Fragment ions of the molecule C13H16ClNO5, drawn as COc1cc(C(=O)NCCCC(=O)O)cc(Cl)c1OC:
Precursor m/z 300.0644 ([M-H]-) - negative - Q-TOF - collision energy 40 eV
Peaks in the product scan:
{212.012, 100} "C9H7ClNO3-"
{155.999, 88} "C7H5ClO2-"
{196.989, 87} "C8H4ClNO3-"
{183.993, 39} "C8H5ClO3-"
{211.003, 17}
{140.975, 10}
{82.029, 10} "C4H4NO-"
{226.029, 9} "C10H9ClNO3-"
{214.026, 9} "C9H9ClNO3-"
{141.004, 5}
{184.031, 5}
{158.063, 4} "C10H8NO-"
{197.997, 4} "C8H5ClNO3-"
{133.018, 4}
{224.008, 4}
{254.061, 3} "C12H13ClNO3-"
Ion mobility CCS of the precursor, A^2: 240.1
